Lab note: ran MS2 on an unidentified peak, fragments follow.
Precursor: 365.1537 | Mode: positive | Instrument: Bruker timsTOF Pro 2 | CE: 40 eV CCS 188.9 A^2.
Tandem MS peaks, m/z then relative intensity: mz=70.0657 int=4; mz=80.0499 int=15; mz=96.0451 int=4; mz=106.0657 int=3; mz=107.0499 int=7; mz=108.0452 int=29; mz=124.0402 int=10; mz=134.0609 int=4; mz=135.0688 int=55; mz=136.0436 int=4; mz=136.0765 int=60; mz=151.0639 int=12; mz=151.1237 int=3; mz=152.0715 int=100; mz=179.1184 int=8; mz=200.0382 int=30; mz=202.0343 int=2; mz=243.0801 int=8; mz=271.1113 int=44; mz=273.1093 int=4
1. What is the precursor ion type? [M+H]+
2. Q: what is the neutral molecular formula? C18H24N2O4S
3. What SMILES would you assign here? O=c1ccc(S(=O)(=O)N(CC)CC)cn1CCCOc1ccccc1
